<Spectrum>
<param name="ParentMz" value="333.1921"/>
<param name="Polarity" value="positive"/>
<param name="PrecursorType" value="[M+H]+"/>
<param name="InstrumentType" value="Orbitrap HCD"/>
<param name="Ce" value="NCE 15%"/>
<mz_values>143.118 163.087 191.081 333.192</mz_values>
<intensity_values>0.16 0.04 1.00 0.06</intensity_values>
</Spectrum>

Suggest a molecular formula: C17H24N4O3
Determine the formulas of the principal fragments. 191.081 C10H11N2O2+; 163.087 C9H11N2O+; 143.118 C7H15N2O+
Structure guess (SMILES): CC(C(=O)NCCCN1CCCC1=O)n1nc2c(cc1=O)CCC2
